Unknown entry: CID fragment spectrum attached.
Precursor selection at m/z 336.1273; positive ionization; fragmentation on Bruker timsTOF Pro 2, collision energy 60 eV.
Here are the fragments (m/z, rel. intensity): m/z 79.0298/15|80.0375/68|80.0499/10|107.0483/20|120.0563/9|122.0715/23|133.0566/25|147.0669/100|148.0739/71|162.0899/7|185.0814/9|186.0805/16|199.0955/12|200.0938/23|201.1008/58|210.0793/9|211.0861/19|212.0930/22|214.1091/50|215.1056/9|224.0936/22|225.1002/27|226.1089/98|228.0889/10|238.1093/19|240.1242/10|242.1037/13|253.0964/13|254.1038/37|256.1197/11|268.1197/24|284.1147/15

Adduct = [M+H]+
Precursor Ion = C15H16F2N5O2+
Fragments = 268.1197 C14H14N5O+, 254.1038 C13H12N5O+, 226.1089 C12H12N5+, 224.0936 C12H10N5+, 147.0669 C7H7N4+
Formula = C15H15F2N5O2
Groups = methoxy; aniline nitrogen; benzene ring; pyrazole; pyrimidine
Smiles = COc1cc(Nc2nc(C)nc3c2cnn3C)ccc1OC(F)F
